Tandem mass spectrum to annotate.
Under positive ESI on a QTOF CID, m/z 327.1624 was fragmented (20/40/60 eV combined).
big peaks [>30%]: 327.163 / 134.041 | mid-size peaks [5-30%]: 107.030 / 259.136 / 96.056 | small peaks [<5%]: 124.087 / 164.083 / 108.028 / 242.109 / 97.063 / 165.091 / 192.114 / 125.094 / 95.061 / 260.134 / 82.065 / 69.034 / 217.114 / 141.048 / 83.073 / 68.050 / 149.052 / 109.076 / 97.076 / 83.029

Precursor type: [M+H]+. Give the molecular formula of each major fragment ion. 259.136 C14H16FN4+, 164.083 C8H10N3O+, 134.041 C8H5FN+, 124.087 C6H10N3+, 107.030 C7H4F+. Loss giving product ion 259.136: C4H4O. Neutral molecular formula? C18H19FN4O. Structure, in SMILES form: N#Cc1cc(F)ccc1CN1CCCC(c2noc(C3CC3)n2)C1.
